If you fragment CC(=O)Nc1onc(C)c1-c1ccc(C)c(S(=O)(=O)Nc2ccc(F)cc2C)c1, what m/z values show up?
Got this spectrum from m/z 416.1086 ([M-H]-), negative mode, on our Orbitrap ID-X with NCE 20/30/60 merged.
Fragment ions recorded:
Moderate: 124.057,144.082,331.092,347.086,375.082. Major: 187.064,374.097,416.109.
